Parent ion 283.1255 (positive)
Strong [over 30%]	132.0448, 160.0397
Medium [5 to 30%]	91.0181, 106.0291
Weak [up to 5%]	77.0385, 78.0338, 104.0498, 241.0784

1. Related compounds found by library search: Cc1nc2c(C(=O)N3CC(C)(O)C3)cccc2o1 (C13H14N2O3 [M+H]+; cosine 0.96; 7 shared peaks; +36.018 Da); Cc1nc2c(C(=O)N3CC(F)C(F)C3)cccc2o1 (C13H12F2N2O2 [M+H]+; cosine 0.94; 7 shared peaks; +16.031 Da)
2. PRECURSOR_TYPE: [M+H]+
3. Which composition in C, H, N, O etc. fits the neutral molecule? C14H16F2N2O2
4. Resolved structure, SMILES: Cc1nc2c(C(=O)N(CC(F)F)C(C)C)cccc2o1
5. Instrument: Bruker timsTOF Pro 2
6. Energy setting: 20/40/60 eV combined
7. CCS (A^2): 159.0
